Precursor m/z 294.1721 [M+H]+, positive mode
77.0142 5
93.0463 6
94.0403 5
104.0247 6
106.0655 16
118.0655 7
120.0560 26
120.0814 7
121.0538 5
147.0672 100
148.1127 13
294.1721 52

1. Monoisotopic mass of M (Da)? 293.1640
2. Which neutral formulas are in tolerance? C17H19N5 (+2.7 ppm), C9H20F5N5 (+3.2 ppm), C16H24ClN3 (-3.6 ppm), C9H23N7O2S (+4.9 ppm), C14H23N5S (-8.8 ppm); 15 CHNOPSFCl formulas within 10 ppm
3. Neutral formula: C17H19N5
4. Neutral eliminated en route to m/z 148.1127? C7H6N4
5. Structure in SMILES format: CCC1CN(c2ccccc2)CCN1c1cnc(C#N)cn1
6. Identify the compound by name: 5-(2-ethyl-4-phenylpiperazin-1-yl)pyrazine-2-carbonitrile
7. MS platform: Bruker timsTOF Pro 2
8. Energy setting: 20/40/60 eV combined
9. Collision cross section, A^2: 175.9
